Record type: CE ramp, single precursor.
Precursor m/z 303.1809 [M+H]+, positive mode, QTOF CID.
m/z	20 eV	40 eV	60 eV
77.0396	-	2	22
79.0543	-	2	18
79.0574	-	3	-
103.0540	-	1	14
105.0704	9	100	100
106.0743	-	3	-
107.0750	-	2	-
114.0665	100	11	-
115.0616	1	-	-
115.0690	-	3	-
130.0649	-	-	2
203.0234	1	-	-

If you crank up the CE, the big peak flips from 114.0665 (C4H8N3O+) to 105.0704 (C8H9+).
Assign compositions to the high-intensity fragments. 114.0665 C4H8N3O+; 105.0704 C8H9+; 103.0540 C8H7+; 79.0543 C6H7+; 77.0396 C6H5+
Which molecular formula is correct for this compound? C16H22N4O2
Canonical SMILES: CCC(Cc1ccc(C)cc1)NC(=O)NCc1noc(C)n1
